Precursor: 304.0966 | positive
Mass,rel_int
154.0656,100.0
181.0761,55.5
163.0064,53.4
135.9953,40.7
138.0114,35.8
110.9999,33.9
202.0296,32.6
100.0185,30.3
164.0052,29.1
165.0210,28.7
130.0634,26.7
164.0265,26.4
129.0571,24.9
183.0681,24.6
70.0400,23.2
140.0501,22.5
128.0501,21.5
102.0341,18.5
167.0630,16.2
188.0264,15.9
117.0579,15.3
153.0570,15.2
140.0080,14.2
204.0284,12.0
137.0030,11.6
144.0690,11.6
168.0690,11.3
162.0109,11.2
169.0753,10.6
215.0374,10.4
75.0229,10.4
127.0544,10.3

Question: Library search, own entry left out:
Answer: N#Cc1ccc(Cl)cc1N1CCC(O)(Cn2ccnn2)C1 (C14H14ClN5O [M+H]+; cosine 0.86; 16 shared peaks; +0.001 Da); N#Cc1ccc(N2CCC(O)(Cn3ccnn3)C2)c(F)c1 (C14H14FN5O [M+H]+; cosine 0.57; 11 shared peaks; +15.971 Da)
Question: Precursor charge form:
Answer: [M+H]+
Question: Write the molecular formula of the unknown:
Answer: C14H14ClN5O
Question: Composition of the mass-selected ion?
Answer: C14H15ClN5O+
Question: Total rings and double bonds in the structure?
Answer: 10
Question: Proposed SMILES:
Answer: N#Cc1cc(Cl)ccc1N1CCC(O)(Cn2ccnn2)C1
Question: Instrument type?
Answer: Bruker timsTOF Pro 2
Question: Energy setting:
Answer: 60 eV
Question: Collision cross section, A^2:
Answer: 167.3
